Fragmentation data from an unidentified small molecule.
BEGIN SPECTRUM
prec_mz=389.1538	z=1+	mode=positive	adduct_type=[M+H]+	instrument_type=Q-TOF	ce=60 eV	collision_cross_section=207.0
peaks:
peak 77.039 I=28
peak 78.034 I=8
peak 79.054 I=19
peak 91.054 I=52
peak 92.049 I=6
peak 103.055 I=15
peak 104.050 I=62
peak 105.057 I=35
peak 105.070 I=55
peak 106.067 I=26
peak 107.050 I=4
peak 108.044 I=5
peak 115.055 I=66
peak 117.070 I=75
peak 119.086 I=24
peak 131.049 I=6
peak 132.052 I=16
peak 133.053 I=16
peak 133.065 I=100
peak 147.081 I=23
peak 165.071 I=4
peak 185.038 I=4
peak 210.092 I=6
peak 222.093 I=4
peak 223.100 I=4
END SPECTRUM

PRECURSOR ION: C20H25N2O4S+
FORMULA: C20H24N2O4S
SMILES: CC(C)NS(=O)(=O)c1ccc(NC(=O)COc2ccc3c(c2)CCC3)cc1
NAME: 2-(2,3-dihydro-1H-inden-5-yloxy)-N-{4-[(propan-2-yl)sulfamoyl]phenyl}acetamide
